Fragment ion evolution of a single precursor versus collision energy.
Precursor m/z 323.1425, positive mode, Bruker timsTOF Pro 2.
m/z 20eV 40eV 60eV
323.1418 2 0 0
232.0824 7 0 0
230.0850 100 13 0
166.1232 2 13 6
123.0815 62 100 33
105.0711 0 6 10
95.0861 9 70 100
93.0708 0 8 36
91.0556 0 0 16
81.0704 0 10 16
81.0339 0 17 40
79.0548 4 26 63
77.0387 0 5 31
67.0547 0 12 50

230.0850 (C10H16NO3S+) rules the low-energy spectrum, and 95.0861 (C7H11+) rules the high-energy one.
{"adduct": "[M+H]+", "fragments": "230.0850 C10H16NO3S+; 166.1232 C10H16NO+; 123.0815 C8H11O+; 95.0861 C7H11+; 93.0708 C7H9+; 91.0556 C7H7+; 81.0704 C6H9+; 81.0339 C5H5O+", "formula": "C16H22N2O3S", "smiles": "O=C(NCCS(=O)(=O)Nc1ccccc1)C1C2CCCCC21"}
